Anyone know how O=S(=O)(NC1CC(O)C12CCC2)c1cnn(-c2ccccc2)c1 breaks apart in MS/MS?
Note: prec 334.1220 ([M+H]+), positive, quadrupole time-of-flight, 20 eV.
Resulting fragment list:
Big peaks: 207.0231 [C9H7N2O2S+]; 334.1232 [C16H20N3O3S+]. Mid-size peaks: 108.0818 [C7H10N+]; 145.0767 [C9H9N2+]; 224.0502 [C9H10N3O2S+]. Small peaks: 316.1119 [C16H18N3O2S+].
